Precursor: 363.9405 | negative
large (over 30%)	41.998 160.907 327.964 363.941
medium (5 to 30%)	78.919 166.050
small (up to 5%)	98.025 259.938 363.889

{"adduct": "[M+Cl]-", "formula": "C12H12BrNO3S", "fragments": "327.964 C12H11BrNO3S-, 166.050 C8H8NO3-, 160.907 C4H2BrS-, 78.919 Br-, 41.998 CNO-", "rdbe": "7", "smiles": "CC(O)(CNC(=O)c1cc(Br)cs1)c1ccco1", "instrument": "Orbitrap ID-X", "collision_energy": "NCE 15/20/60 merged"}
